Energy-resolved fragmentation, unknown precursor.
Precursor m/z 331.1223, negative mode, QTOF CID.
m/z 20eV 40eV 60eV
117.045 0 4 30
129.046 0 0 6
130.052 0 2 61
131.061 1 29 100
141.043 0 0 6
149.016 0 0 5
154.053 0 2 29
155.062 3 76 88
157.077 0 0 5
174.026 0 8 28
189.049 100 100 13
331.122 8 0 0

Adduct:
[M-H]-
Fragment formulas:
189.049 C10H9N2S-; 174.026 C9H6N2S-
What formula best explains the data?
C16H20N4O2S
Translate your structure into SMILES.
Cc1ccc(-c2ncccc2NC(=O)NC(C)C(=O)N(C)C)s1
